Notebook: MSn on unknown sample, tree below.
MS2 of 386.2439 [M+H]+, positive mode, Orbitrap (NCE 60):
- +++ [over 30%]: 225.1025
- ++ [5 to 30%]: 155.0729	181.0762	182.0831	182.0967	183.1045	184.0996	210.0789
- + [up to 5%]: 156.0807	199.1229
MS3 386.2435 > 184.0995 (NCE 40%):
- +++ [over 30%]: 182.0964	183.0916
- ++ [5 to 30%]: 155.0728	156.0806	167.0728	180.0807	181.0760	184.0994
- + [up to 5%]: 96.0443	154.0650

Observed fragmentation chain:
C22H32N3O3+ -(C10H20NO3)-> C12H12N2+
Question: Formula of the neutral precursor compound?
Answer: C22H31N3O3
Question: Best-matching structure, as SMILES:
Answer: CC(NC(=O)NC(CO)CC(O)C(C)(C)C)c1ccc(-c2ccncc2)cc1
